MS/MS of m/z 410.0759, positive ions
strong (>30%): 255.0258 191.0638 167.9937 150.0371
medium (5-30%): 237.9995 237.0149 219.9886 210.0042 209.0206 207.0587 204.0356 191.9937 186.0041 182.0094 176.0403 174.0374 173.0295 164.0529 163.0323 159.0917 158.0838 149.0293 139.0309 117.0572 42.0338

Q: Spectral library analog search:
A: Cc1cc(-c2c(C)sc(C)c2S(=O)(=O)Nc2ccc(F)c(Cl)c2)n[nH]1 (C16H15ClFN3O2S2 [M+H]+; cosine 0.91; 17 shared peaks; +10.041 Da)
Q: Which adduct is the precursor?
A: [M+H]+
Q: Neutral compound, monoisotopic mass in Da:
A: 409.0685
Q: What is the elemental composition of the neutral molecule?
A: C18H20ClN3O2S2
Q: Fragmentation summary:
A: 255.0258 C10H11N2O2S2+; 191.0638 C10H11N2S+; 167.9937 C7H6NS2+
Q: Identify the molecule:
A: N-[2-(4-CHLOROPHENYL)ETHYL]-2,5-DIMETHYL-4-(3-METHYL-1H-PYRAZOL-5-YL)THIOPHENE-3-SULFONAMIDE
Q: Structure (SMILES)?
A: Cc1cc(-c2c(C)sc(C)c2S(=O)(=O)NCCc2ccc(Cl)cc2)n[nH]1
Q: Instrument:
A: Orbitrap ID-X
Q: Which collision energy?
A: NCE 60%
